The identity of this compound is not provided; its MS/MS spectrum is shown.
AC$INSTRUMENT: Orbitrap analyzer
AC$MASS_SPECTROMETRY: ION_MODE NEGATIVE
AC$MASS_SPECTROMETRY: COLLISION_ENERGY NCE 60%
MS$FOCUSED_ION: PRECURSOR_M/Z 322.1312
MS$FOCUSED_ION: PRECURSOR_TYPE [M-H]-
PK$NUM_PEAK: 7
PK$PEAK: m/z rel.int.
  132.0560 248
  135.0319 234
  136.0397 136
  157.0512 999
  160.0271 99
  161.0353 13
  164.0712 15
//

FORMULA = C17H17N5O2
SMILES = CCOc1cc(C2N=C(N)Nc3nc4ccccc4n32)ccc1O
